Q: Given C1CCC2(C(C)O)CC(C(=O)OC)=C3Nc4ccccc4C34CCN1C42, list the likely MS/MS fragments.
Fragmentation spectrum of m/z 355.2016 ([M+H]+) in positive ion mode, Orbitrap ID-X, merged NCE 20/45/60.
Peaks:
96.081 <14.1>
110.096 <9.3>
136.112 <4.2>
140.107 <15.2>
144.081 <5.3>
154.123 <5.6>
156.081 <5.4>
168.081 <11.9>
208.112 <6.8>
251.155 <4.7>
269.165 <3.2>
277.170 <3.1>
279.150 <4.8>
323.176 <49.1>
337.191 <3.3>
355.202 <100.0>
